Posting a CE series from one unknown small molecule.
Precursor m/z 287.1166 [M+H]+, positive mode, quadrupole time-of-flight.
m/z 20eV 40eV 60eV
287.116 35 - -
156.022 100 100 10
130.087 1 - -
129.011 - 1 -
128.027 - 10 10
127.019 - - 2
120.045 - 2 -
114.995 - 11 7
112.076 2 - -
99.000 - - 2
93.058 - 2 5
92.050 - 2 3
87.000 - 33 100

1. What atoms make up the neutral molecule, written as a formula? C13H19ClN2O3
2. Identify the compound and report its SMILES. c1c(CN2CCC(O)C(CO)C2)cnc(OC)c1Cl
